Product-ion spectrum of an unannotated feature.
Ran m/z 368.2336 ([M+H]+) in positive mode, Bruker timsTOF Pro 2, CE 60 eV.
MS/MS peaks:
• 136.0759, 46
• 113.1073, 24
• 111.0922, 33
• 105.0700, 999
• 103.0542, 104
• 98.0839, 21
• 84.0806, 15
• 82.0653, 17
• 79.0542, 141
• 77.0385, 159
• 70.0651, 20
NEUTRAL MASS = 367.2260
DIAGNOSTIC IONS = 77.0385 = phenyl
FORMULA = C22H29N3O2
GROUPS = amide, methoxy, tertiary amine, benzene ring
SMILES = COc1cccc(NC(=O)CN2CCCN(Cc3ccccc3C)CC2)c1
NAME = N-(3-methoxyphenyl)-2-{4-[(2-methylphenyl)methyl]-1,4-diazepan-1-yl}acetamide
